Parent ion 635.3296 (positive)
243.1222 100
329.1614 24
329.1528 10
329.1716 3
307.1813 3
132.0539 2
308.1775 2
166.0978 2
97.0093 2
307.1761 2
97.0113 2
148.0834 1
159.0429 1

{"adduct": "[2M+Na]+", "formula": "C15H22N4O3", "precursor_ion": "C30H44N8NaO6+", "groups": "lactone; tertiary amine; morpholine", "smiles": "CC1CC(N2CCOC(CN(C)c3cccnn3)C2)C(=O)O1", "instrument": "Bruker timsTOF Pro 2", "collision_energy": "60 eV", "ccs": "240.7"}
